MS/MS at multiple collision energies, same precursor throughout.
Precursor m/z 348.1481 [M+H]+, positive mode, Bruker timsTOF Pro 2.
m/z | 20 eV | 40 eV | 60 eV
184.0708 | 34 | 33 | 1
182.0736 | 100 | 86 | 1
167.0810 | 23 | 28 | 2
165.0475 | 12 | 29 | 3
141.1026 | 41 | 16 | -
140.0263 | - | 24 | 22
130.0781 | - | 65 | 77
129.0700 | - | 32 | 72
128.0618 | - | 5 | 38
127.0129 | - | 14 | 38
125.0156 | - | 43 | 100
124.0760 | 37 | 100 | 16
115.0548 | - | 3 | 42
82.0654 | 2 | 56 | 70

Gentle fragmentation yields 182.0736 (C10H13ClN+) as the main ion, while stronger fragmentation makes 125.0156 (C7H6Cl+) the main ion.
FRAGMENTS	182.0736 C10H13ClN+, 167.0810 C8H11N2O2+, 165.0475 C10H10Cl+, 141.1026 C7H13N2O+, 130.0781 C10H10+, 129.0700 C10H9+, 128.0618 C10H8+, 125.0156 C7H6Cl+
FORMULA	C18H22ClN3O2
NAME	3-{[1-(3-chlorophenyl)cyclopropyl]methyl}-1-[2-(3,5-dimethyl-1,2-oxazol-4-yl)ethyl]urea
SMILES	Cc1noc(C)c1CCNC(=O)NCC1(c2cccc(Cl)c2)CC1
